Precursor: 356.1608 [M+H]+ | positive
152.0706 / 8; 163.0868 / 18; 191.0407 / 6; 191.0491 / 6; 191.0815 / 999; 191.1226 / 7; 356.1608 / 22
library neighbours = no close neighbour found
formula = C19H21N3O4
fragments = 191.0815 C10H11N2O2+
groups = carboxylic acid; amide; benzene ring
smiles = O=C(Cn1nc2c(cc1=O)CCCC2)NC(Cc1ccccc1)C(=O)O
instrument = Orbitrap ID-X
collision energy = 15% (normalized)
